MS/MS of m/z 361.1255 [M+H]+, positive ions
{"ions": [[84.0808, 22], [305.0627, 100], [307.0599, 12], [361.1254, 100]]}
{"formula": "C15H24N2O4S2", "fragments": "305.0627 C11H17N2O4S2+; 84.0808 C5H10N+", "neutral_losses": "C4H8 (butene) to 305.0627", "name": "methyl 5-[(1-tert-butylpiperidin-4-yl)sulfamoyl]thiophene-2-carboxylate", "smiles": "COC(=O)c1ccc(S(=O)(=O)NC2CCN(C(C)(C)C)CC2)s1", "instrument": "Bruker timsTOF Pro 2", "collision_energy": "20 eV", "ccs": "182.9"}
